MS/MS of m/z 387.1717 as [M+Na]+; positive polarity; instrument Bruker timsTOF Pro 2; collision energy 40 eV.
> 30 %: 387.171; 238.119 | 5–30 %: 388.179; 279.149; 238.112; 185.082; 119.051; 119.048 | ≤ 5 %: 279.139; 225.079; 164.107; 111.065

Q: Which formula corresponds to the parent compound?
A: C19H28N2O3S
Q: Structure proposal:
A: Cc1cccc(C(=O)N2CCCC(N(C3CCC3)S(C)(=O)=O)CC2)c1
